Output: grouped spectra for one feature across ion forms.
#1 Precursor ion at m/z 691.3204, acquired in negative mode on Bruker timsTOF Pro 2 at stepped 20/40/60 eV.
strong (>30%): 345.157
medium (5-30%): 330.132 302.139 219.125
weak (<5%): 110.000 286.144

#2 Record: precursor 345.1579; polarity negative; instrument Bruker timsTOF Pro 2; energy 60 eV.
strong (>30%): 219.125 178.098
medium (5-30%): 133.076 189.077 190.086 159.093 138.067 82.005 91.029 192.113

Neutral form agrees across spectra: 346.1638 from 691.3204 as [2M-H]-, 346.1652 from 345.1579 as [M-H]-.
{"formula": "C17H22N4O4", "fragments": "from the [2M-H]- precursor, 345.157 C17H21N4O4-; 219.125 C11H15N4O-", "smiles": "COCc1n[nH]c(C2CN(C(=O)c3ccc(OC)o3)CC2C2CC2)n1"}
